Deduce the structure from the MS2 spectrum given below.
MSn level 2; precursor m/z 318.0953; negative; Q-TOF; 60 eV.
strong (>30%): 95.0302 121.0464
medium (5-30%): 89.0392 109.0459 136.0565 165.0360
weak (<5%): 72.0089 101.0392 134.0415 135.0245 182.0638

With [M-H]- as the ion type, we get M = 318.0953 + 1.0073 = 319.1026.
Mass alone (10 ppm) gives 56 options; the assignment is C17H15F2NO3, error +1.8 ppm, RDBE 10.
Fragment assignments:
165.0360 C9H6FO2-, loss of C8H8FNO
136.0565 C8H7FN-, loss of C9H7FO3
134.0415 C8H5FN-, loss of C9H9FO3
121.0464 C8H6F-, loss of C9H8FNO3
109.0459 C7H6F-, loss of C10H8FNO3
101.0392 C8H5-, loss of C9H9F2NO3
95.0302 C6H4F-, loss of C11H10FNO3
89.0392 C7H5-, loss of C10H9F2NO3
Cleaved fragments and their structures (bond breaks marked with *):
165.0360 *C(Cc1ccc(F)cc1)C(=O)O
136.0565 *NC(*)Cc1ccc(F)cc1
134.0415 *NC(*)Cc1ccc(F)cc1
121.0464 *C(*)Cc1ccc(F)cc1
Verdict: 3-(4-fluorophenyl)-2-[2-(3-fluorophenyl)acetamido]propanoic acid, formula C17H15F2NO3, SMILES O=C(Cc1cccc(F)c1)NC(Cc1ccc(F)cc1)C(=O)O.
